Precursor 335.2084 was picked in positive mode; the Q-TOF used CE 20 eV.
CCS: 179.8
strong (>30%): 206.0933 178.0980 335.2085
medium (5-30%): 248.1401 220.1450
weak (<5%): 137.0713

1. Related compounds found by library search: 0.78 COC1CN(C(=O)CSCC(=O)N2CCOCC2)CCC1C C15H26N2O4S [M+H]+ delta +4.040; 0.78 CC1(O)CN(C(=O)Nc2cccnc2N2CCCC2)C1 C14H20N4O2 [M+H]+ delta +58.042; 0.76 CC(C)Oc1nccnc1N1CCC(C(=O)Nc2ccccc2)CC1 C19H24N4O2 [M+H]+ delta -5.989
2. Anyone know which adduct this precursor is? [M+H]+
3. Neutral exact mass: 334.2005
4. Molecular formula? C17H26N4O3
5. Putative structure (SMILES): CC(C)n1nccc1C(=O)N1CCCCC1C(=O)N1CCOCC1
